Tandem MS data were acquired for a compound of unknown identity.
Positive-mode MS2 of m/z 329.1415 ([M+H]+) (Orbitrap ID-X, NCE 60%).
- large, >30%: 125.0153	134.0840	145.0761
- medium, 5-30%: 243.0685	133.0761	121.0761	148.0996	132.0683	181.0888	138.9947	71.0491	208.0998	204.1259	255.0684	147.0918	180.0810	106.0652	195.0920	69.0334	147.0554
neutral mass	328.1342
fragments	243.0685 C14H12ClN2+, 145.0761 C9H9N2+, 134.0840 C8H10N2+, 133.0761 C8H9N2+, 125.0153 C7H6Cl+
formula	C19H21ClN2O
rdbe	10
smiles	CC1CCN(c2cc(N)cc(C(=O)c3ccc(Cl)cc3)c2)CC1
